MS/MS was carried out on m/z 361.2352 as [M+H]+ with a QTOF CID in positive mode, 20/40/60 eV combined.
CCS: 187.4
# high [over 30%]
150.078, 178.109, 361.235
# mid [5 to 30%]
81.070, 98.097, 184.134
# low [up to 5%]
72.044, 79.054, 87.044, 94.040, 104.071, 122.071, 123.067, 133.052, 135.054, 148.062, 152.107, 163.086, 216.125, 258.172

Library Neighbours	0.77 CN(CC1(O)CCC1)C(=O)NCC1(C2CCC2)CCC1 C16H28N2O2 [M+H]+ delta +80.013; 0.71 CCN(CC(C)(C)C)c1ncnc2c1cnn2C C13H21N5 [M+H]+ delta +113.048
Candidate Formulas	C18H28N6O2 (+1.5 ppm), C17H32F4O3 (-2.3 ppm), C22H32O4 (-5.9 ppm), C20H37ClOS (+7.1 ppm); 30 CHNOPSFCl formulas within 10 ppm
Formula	C18H28N6O2
Groups	amide, methoxy, imidazole, pyrimidine
Name	N-{4-[(9-ethyl-9H-purin-6-yl)(methyl)amino]cyclohexyl}-3-methoxypropanamide
Smiles	CCn1cnc2c(N(C)C3CCC(NC(=O)CCOC)CC3)ncnc21
